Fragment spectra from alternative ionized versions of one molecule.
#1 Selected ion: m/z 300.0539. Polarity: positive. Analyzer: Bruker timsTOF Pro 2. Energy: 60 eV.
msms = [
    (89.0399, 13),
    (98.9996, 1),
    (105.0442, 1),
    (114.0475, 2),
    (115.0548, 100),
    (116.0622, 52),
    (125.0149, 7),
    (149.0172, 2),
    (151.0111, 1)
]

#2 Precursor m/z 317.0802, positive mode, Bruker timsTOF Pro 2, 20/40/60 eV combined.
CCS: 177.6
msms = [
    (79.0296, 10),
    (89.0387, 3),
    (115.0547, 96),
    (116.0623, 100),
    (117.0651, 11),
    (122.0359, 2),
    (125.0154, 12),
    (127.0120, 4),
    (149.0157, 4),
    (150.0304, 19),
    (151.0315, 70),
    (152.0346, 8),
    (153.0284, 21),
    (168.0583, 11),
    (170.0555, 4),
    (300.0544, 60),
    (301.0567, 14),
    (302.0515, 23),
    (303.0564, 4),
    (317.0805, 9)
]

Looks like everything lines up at 316.0732 from 300.0539 as [M+H-NH3]+; 316.0729 from 317.0802 as [M+H]+ neutral.
{"formula": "C15H13ClN4O2", "fragments": "from the [M+H]+ precursor, 300.0544 C15H11ClN3O2+; 151.0315 C9H8Cl+; 150.0304 C6H4N3O2+; 116.0623 C9H8+; 115.0547 C9H7+", "smiles": "NC(=O)c1nccnc1C(=O)NC1CC1c1cccc(Cl)c1"}
